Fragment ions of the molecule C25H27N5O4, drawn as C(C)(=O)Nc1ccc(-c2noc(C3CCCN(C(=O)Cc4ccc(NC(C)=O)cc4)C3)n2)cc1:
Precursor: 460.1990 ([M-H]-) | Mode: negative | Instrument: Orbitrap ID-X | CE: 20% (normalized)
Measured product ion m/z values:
m/z 132.056 (I=9) m/z 169.098 (I=15) m/z 174.067 (I=100) m/z 284.140 (I=9) m/z 285.135 (I=26) m/z 290.093 (I=4) m/z 376.179 (I=2) m/z 418.189 (I=7)
m/z 460.200 (I=6)
